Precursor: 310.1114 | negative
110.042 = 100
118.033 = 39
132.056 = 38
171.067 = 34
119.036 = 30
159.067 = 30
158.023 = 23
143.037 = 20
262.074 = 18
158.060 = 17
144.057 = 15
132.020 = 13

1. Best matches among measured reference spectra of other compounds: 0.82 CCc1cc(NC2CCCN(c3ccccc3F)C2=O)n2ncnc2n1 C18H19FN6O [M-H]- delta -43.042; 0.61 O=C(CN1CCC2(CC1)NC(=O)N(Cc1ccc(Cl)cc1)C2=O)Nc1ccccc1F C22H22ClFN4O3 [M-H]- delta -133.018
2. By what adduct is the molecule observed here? [M-H]-
3. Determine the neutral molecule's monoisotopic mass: 311.1182
4. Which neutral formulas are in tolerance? C18H18ClN3 (-0.8 ppm), C16H14FN5O (+1.4 ppm), C9H22N5O3PS (+1.9 ppm); 37 CHNOPSFCl formulas within 10 ppm
5. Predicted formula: C16H14FN5O
6. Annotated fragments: 171.067 C9H7N4-, 132.056 C7H6N3-, 110.042 C6H5FN-
7. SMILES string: N#Cc1cnc(NC2CCCN(c3ccccc3F)C2=O)cn1
8. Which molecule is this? 5-{[1-(2-fluorophenyl)-2-oxopiperidin-3-yl]amino}pyrazine-2-carbonitrile
9. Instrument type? Bruker timsTOF Pro 2
10. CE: 40 eV
11. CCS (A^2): 174.3
